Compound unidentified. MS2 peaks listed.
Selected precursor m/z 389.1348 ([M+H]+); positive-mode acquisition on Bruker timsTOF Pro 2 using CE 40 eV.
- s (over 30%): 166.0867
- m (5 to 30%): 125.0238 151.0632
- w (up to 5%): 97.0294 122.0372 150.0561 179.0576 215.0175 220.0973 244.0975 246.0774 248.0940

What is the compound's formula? C19H20N2O7
Identify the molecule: 5-({[1-(3,4-dimethoxyphenyl)-5-oxopyrrolidin-3-yl]formamido}methyl)furan-2-carboxylic acid
In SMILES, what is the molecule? COc1ccc(N2CC(C(=O)NCc3ccc(C(=O)O)o3)CC2=O)cc1OC
